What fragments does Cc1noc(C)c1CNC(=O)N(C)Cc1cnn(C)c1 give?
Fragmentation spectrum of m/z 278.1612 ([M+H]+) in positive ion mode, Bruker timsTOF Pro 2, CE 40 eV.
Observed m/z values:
68.050[10] (C4H6N+) / 82.065[3] (C5H8N+) / 83.060[8] (C4H7N2+) / 95.061[100] (C5H7N2+)
110.060[10] (C6H8NO+) / 111.057[3] (C5H7N2O+) / 126.103[3] (C6H12N3+) / 153.066[22] (C7H9N2O2+)
